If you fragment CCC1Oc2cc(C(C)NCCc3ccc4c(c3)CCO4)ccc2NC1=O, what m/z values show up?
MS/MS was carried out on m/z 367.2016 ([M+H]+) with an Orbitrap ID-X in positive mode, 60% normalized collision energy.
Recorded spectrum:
204.102(9) C12H14NO2+, 186.091(4) C12H12NO+, 176.107(4) C11H14NO+, 162.055(20) C9H8NO2+, 147.080(7) C10H11O+, 136.076(55) C8H10NO+, 134.060(3) C8H8NO+, 119.049(20) C8H7O+, 91.054(18) C7H7+, 69.033(100) C4H5O+, 41.039(4) C3H5+
